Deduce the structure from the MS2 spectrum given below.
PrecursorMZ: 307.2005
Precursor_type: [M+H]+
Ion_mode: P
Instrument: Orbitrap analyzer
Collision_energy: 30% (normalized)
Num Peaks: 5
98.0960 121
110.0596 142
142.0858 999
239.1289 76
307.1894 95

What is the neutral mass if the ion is [M+H]+? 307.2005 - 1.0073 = 306.1932 Da.
7 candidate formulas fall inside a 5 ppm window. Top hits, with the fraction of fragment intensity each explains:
C11H27N6O2P -0.3 ppm, 94%
C12H27ClN6O -0.9 ppm, 9%
C10H23FN8O2 +1.4 ppm, 94%
C17H26N2O3 -3.7 ppm, 94%
C15H25F3N2O +4.3 ppm, 20%
Equal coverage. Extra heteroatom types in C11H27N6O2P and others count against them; C17H26N2O3 stands (-3.7 ppm, RDBE 6).
Top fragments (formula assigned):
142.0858 C7H12NO2+, loss of C10H15NO
110.0596 C6H8NO+, loss of C11H19NO2
98.0960 C6H12N+, loss of C11H15NO3
Which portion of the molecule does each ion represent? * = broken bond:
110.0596 *Oc1ccncc1C
98.0960 *CC1CCN(*)CC1
Identified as Cc1cnccc1OCC1CCN(C(=O)OC(C)(C)C)CC1 (molecular formula C17H26N2O3).
